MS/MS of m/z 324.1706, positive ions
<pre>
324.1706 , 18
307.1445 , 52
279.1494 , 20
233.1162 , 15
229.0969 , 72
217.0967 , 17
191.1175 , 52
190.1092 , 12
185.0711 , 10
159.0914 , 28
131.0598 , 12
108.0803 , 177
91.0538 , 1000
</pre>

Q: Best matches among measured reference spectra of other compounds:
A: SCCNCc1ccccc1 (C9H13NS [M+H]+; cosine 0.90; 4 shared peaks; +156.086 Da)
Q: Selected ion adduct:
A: [M+H]+
Q: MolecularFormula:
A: C19H21N3O2
Q: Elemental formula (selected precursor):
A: C19H22N3O2+
Q: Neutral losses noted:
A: H3N (ammonia) to 307.1445
Q: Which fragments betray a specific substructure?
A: 91.0538 = benzyl/tropylium
Q: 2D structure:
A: COCCn1ccc2c(NC(=O)NCc3ccccc3)cccc21
Q: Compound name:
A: 1-benzyl-3-(1-(2-methoxyethyl)-1H-indol-4-yl)urea
Q: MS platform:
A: Orbitrap ID-X
Q: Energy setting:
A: NCE 30%
